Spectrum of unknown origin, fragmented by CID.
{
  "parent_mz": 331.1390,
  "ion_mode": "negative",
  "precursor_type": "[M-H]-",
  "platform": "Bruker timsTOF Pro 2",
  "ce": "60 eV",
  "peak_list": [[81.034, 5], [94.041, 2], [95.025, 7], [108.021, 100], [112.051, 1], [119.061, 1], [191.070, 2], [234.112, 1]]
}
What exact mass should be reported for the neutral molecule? 332.1460. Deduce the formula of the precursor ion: C14H18F3N4O2-. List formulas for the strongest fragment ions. 108.021 C4H2N3O-, 95.025 C4H3N2O-, 81.034 C5H5O-. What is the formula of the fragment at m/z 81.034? C5H5O-. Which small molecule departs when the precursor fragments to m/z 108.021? C10H16F3NO. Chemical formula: C14H19F3N4O2. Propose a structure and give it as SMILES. NC(=O)Cn1cc(NC(=O)CC2CCC(C(F)(F)F)CC2)cn1. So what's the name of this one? N-[1-(carbamoylmethyl)-1H-pyrazol-4-yl]-2-[4-(trifluoromethyl)cyclohexyl]acetamide.
